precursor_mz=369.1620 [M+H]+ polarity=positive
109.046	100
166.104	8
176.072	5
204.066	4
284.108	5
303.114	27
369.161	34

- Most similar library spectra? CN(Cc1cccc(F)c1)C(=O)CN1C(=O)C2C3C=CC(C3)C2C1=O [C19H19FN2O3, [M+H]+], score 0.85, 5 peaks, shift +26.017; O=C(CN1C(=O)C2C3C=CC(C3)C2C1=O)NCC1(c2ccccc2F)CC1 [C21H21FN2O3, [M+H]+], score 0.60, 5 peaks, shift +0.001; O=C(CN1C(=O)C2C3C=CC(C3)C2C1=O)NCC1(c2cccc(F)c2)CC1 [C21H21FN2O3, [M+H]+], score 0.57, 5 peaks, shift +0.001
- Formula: C21H21FN2O3
- Assign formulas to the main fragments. 303.114 C16H16FN2O3+; 284.108 C17H15FNO2+; 204.066 C11H10NO3+; 166.104 C10H13FN+; 109.046 C7H6F+
- Which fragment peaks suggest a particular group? 109.046 = fluorobenzyl
- Structural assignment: C1=CC2CC1C1C(=O)N(CC(=O)N(Cc3ccc(F)cc3)C3CC3)C(=O)C21
- Instrument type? Bruker timsTOF Pro 2
- Energy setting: 20 eV
- CCS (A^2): 182.7
